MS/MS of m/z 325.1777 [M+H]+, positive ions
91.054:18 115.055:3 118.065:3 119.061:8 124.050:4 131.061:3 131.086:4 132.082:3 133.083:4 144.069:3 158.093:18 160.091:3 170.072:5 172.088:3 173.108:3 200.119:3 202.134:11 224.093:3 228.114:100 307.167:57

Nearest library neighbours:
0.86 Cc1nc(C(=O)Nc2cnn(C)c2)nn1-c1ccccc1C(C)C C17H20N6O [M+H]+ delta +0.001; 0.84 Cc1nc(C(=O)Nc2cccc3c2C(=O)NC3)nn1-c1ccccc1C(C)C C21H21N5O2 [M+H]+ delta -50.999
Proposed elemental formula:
C17H20N6O
What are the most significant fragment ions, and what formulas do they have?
307.167 C17H19N6+; 228.114 C13H14N3O+; 202.134 C12H16N3+; 170.072 C10H8N3+; 91.054 C7H7+
Which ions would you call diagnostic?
91.054 = benzyl/tropylium
Assigned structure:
Cc1nc(C(=O)Nc2ccn(C)n2)nn1-c1ccccc1C(C)C
MS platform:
Bruker timsTOF Pro 2
CE:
40 eV
Collision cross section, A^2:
184.5
